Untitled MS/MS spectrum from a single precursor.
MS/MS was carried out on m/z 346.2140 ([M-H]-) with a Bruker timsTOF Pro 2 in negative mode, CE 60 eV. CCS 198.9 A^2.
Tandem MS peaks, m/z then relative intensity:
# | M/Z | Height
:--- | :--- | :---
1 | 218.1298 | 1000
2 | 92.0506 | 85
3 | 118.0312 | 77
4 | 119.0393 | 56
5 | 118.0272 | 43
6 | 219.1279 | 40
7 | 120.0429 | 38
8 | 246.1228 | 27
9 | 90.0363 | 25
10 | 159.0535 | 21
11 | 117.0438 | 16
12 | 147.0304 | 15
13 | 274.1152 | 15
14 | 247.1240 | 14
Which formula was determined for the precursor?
C19H28N3O3-
Label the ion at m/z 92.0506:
C6H6N-
Precursor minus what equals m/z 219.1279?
C6H11N2O
Write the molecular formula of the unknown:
C19H29N3O3
Groups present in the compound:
amide; methoxy; tertiary amine; benzene ring; piperazine
Predicted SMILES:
CCC(C)C(OC)C(=O)Nc1ccc(C(=O)N2CCN(C)CC2)cc1
